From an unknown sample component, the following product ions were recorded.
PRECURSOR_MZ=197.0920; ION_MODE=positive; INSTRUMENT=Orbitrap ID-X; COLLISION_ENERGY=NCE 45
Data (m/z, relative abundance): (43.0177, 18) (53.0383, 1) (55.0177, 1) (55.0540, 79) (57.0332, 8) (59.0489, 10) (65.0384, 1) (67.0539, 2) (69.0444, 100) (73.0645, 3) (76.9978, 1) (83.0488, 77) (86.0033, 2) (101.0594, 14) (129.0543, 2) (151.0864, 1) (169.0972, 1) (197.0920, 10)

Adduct [M+H]+ -> M = 197.0920 - 1.0073 = 196.0847 Da
2 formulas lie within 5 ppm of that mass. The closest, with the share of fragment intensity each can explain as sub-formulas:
C9H12N2O3 -0.4 ppm, 99%
C7H14F2N2S +0.8 ppm, 57%
A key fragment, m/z 83.0488, matches C5H7O+ derived from C9H12N2O3 and has no counterpart in C7H14F2N2S.
Going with C9H12N2O3 here - most fragments fit it, -0.4 ppm off, RDBE 5.
Interpretation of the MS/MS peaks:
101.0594 C5H9O2+, loss of C4H4N2O
83.0488 C5H7O+, loss of C4H6N2O2
69.0444 C3H5N2+, loss of C6H8O3
55.0540 C4H7+, loss of C5H6N2O3
43.0177 C2H3O+, loss of C7H10N2O2
Candidate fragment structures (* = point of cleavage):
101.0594 *C(=O)C1CCC(*)O1
83.0488 *CC1CCC(*)O1
69.0444 *n1ccnc1
Structure: C1CC(C(=O)O)OC1Cn1ccnc1 (C9H12N2O3).
